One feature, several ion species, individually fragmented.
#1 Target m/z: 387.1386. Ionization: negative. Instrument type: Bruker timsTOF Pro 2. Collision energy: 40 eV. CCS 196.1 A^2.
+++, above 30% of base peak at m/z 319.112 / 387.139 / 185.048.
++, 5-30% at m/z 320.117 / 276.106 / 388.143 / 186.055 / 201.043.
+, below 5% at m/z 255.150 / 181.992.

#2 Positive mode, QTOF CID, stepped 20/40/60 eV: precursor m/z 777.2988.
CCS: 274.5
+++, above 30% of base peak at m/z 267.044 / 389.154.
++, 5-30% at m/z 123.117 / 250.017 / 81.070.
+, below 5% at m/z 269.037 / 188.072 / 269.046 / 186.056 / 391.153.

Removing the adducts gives 388.1459 from 387.1386 as [M-H]-; 388.1458 from 777.2988 as [2M+H]+.
FORMULA	C20H24N2O4S
FRAGMENTS	from the [2M+H]+ precursor, 250.017 C11H8NO4S+, 188.072 C11H10NO2+, 123.117 C9H15+, 81.070 C6H9+
SMILES	CC(NS(=O)(=O)c1ccc(NC(=O)c2ccco2)cc1)C1CC2CCC1C2
NAME	N-{4-[(1-{bicyclo[2.2.1]heptan-2-yl}ethyl)sulfamoyl]phenyl}furan-2-carboxamide
